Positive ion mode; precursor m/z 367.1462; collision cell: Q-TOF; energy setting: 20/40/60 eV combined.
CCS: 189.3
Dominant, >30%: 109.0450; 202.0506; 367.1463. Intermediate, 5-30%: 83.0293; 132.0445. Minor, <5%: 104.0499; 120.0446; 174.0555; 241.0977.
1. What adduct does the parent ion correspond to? [M+H]+
2. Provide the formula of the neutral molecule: C21H19FN2O3
3. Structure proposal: C=CCN(Cc1ccccc1F)C(=O)c1ccc(N2C(=O)CCC2=O)cc1
